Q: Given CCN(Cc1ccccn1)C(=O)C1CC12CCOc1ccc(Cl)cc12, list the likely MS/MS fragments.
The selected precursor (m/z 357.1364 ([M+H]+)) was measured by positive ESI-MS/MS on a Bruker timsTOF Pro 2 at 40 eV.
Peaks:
s >30%: 137.108	158.074	193.043	221.038
m 5-30%: 80.050	92.050	129.071	157.066	165.011	168.058	185.061	186.068
